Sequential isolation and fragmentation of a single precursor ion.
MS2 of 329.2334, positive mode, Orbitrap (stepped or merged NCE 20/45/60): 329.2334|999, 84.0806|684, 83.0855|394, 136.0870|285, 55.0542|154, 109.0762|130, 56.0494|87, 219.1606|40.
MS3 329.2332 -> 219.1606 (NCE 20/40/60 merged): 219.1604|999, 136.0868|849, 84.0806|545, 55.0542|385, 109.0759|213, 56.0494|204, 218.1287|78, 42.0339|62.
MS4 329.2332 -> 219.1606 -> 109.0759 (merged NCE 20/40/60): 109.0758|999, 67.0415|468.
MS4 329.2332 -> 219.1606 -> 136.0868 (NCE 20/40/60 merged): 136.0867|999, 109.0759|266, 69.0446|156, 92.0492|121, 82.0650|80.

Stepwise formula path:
C19H29N4O+ -(C7H10O)-> C12H19N4+ -(C5H9N)-> C7H10N3+
adduct: [M+H]+
formula: C19H28N4O
smiles: O=C(C1CCCCC1)N1CCC(N(c2ccncn2)C2CC2)CC1
